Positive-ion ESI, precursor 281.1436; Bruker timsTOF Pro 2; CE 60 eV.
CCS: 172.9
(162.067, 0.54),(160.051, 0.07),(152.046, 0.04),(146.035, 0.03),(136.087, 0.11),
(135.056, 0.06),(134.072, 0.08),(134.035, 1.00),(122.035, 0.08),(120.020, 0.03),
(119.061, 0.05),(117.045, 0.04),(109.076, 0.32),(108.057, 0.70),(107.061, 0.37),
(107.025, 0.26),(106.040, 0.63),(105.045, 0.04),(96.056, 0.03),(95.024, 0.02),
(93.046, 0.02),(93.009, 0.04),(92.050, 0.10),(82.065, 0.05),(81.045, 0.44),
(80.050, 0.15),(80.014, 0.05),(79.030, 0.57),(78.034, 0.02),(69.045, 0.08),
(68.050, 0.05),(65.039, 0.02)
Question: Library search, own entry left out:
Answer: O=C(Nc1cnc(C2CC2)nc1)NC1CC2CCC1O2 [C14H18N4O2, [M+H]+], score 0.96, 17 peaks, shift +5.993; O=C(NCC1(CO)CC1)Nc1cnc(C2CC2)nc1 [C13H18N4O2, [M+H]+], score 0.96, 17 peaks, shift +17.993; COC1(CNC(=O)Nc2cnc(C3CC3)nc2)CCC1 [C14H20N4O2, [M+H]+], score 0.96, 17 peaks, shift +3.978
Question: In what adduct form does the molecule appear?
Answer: [M+H]+
Question: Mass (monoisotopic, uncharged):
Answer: 280.1358
Question: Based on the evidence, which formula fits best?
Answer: C13H20N4OS
Question: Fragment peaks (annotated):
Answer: 134.035 C6H4N3O+; 108.057 C5H6N3+; 106.040 C5H4N3+
Question: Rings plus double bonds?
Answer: 6
Question: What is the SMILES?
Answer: CCC(CSC)NC(=O)Nc1cnc(C2CC2)nc1
